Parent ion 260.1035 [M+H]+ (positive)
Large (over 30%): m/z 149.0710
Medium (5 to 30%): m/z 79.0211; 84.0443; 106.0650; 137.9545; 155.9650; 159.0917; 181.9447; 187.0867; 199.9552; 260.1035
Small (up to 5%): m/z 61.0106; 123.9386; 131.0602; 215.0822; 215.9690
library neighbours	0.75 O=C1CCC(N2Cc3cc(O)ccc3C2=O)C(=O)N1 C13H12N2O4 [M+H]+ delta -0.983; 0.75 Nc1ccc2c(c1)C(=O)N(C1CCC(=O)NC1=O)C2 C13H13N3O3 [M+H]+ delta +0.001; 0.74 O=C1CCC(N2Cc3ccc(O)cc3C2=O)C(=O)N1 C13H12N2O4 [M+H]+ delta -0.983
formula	C13H13N3O3
precursor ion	C13H14N3O3+
class	Isoindoles and derivatives / Isoindolines
smiles	Nc1cccc2c1CN(C1CCC(=O)NC1=O)C2=O
name	Lenalidomide
instrument	Orbitrap ID-X
collision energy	merged NCE 15/20/60
